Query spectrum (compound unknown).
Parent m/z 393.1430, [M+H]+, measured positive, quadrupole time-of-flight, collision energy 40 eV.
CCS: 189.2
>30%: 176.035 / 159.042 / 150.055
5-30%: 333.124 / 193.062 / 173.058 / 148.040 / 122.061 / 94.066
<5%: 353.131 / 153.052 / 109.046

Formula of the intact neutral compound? C20H19F3N2O3. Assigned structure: CC(C)(CNC(=O)c1ccc2c(c1)NC(=O)CO2)c1ccc(C(F)(F)F)cc1. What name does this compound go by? N-{2-methyl-2-[4-(trifluoromethyl)phenyl]propyl}-3-oxo-3,4-dihydro-2H-1,4-benzoxazine-6-carboxamide.
